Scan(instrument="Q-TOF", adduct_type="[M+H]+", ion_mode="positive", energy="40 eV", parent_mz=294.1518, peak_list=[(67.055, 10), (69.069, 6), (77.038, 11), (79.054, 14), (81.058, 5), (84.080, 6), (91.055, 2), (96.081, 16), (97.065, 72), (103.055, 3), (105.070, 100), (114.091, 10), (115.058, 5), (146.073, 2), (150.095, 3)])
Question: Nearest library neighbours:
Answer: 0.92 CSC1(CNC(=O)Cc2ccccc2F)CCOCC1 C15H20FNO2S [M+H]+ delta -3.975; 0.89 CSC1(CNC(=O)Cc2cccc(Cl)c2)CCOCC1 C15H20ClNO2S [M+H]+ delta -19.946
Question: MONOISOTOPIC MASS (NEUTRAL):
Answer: 293.1449
Question: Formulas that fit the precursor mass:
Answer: C16H23NO2S (-1.5 ppm), C9H20FN7OS (+3.8 ppm), C14H22F3NS (+6.9 ppm), C12H23NO7 (-10.0 ppm); 16 CHNOPSFCl formulas within 10 ppm
Question: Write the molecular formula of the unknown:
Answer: C16H23NO2S
Question: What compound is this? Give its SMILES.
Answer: C1(CNC(=O)Cc2cccc(C)c2)(SC)CCOCC1
